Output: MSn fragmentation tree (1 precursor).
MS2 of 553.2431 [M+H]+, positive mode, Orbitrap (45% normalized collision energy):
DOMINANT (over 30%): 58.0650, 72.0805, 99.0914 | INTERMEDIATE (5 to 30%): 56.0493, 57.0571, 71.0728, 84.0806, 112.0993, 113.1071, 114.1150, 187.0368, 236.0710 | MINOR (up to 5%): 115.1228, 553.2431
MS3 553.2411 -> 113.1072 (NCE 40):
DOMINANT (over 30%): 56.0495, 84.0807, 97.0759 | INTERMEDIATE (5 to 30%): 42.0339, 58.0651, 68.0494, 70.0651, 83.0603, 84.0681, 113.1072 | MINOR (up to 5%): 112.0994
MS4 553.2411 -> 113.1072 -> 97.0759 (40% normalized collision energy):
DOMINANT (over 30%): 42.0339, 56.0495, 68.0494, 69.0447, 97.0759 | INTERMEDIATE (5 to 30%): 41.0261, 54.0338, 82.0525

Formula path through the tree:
C30H32F3N4O3+ -(C24H19F3N2O3)-> C6H13N2+ -(CH4)-> C5H9N2+
Formula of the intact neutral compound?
C30H31F3N4O3
SMILES:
CCN1CCN(Cc2ccc(C(=O)Nc3ccc(C)c(Oc4ccc5c(c4)CC(=O)N5)c3)cc2C(F)(F)F)CC1
What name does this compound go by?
DDR1-IN-1
